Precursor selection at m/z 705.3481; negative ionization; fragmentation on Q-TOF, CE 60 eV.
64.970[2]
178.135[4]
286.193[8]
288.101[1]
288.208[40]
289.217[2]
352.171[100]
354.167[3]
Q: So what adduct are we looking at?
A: [2M-H]-
Q: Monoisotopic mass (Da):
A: 353.1773
Q: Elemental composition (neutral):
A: C17H27N3O3S
Q: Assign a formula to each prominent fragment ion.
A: 288.208 C17H26N3O-, 286.193 C17H24N3O-, 178.135 C10H16N3-
Q: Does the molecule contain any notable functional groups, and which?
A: amide; sulfone; pyrazole
Q: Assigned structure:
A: Cn1nc(C2CCCCC2)cc1NC(=O)CC1CCCS(=O)(=O)C1
